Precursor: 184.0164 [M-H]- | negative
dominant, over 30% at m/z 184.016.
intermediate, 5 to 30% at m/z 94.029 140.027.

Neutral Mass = 185.0244
Formula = C8H8ClNO2
Smiles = O=C(O)CNc1ccccc1Cl
Instrument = Orbitrap ID-X
Collision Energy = NCE 30
